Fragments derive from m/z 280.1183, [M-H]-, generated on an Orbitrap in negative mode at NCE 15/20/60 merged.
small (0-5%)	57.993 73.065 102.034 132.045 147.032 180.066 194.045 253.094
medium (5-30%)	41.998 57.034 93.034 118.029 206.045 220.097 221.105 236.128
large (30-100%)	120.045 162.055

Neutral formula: C14H19NO5
Functional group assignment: carboxylic acid, methoxy, carbamate, benzene ring
Structure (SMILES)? COc1ccccc1C(NC(=O)OC(C)(C)C)C(=O)O
